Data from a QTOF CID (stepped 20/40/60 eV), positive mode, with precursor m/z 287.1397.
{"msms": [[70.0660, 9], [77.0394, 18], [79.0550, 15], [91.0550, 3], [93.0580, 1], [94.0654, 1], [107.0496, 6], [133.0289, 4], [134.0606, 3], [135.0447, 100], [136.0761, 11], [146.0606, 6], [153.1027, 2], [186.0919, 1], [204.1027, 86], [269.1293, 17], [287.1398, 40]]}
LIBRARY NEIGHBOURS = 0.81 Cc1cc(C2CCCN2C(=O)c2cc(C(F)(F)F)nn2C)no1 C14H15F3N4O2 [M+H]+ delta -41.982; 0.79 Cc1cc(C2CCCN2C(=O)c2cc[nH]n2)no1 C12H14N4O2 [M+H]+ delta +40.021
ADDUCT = [M+H]+
CANDIDATE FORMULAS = C16H18N2O3 (+2.4 ppm), C13H22ClF3O (+4.5 ppm), C14H15FN6 (-6.3 ppm); 30 CHNOPSFCl formulas within 10 ppm
FORMULA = C16H18N2O3
RDBE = 9
SMILES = c1c(C2CCCN2Cc2ccccc2C(=O)O)noc1C
